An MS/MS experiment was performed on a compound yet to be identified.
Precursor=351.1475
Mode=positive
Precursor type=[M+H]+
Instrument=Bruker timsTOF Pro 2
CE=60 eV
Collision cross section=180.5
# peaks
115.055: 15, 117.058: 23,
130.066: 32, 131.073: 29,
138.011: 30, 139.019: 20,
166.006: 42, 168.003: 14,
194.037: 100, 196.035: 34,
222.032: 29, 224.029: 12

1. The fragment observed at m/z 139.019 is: C10H3O+
2. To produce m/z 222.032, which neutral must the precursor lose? C7H15NO
3. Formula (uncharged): C18H23ClN2O3
4. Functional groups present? amide, lactam, alcohol, benzene ring, aryl chloride
5. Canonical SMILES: C1CCN(C(=O)c2cc(N3CCCC3=O)ccc2Cl)CC(CO)C1
